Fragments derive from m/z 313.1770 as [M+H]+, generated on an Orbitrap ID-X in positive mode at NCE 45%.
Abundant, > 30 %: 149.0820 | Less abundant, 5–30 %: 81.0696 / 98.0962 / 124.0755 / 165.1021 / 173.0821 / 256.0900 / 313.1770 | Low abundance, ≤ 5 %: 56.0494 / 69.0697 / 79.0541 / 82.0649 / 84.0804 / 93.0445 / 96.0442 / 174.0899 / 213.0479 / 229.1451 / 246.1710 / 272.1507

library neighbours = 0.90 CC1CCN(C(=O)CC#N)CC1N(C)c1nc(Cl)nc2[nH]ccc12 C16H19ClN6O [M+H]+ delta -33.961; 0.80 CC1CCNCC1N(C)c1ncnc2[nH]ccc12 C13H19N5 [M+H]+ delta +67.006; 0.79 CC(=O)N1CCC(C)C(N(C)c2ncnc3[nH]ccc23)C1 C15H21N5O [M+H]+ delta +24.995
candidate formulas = C16H20N6O (-0.4 ppm), C15H24N2O5 (+3.8 ppm), C15H24F4O2 (-4.9 ppm); 16 CHNOPSFCl formulas within 5 ppm
formula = C16H20N6O
fragments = 173.0821 C9H9N4+; 149.0820 C7H9N4+; 98.0962 C6H12N+
smiles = CC1CCN(C(=O)CC#N)CC1N(C)c1ncnc2[nH]ccc12
name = Tofacitinib
